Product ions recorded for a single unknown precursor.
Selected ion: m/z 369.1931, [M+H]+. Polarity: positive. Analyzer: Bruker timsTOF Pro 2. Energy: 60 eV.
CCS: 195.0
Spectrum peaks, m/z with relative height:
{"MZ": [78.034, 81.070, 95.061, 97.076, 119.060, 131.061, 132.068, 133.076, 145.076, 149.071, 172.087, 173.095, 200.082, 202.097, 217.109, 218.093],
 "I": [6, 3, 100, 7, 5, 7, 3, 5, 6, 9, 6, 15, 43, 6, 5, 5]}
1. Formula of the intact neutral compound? C20H24N4O3
2. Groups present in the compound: carboxylic acid; amide; pyridine; pyrrolidine; pyrazole
3. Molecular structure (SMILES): Cc1cc(C)n(-c2ccc(C(=O)N3C(C(=O)O)CC4CCCCC43)cn2)n1
